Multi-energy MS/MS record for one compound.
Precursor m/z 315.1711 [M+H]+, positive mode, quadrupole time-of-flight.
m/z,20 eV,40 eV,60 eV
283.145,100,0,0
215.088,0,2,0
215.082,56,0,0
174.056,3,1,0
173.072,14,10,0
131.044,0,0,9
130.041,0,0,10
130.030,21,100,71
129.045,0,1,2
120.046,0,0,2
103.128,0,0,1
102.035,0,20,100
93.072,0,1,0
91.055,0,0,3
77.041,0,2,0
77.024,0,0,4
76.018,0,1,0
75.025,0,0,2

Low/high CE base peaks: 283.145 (C17H19N2O2+) / 102.035 (C7H4N+).
Fragment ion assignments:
283.145 C17H19N2O2+, 215.082 C12H11N2O2+, 173.072 C10H9N2O+, 130.030 C8H4NO+, 102.035 C7H4N+
Top-ranked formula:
C18H22N2O3
Annotated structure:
COC1CCCC1C1COCCN1C(=O)c1ccc(C#N)cc1
